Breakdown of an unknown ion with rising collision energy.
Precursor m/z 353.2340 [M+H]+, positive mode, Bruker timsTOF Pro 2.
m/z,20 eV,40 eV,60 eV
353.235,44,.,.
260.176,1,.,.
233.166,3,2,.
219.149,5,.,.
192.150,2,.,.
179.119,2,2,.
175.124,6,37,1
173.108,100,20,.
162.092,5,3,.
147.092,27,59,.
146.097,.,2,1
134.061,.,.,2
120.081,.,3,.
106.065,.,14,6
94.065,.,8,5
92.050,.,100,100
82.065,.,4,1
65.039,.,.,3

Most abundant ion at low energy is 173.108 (C11H13N2+); at high energy it is 92.050 (C6H6N+).
FRAGMENTS	175.124 C11H15N2+, 173.108 C11H13N2+, 147.092 C9H11N2+, 106.065 C7H8N+, 92.050 C6H6N+
FORMULA	C21H28N4O
SMILES	c1cncc(CN2CCC(NC3CCCOC3c3ccncc3)CC2)c1
NAME	1-[(pyridin-3-yl)methyl]-N-[(2R,3S)-2-(pyridin-4-yl)oxan-3-yl]piperidin-4-amine
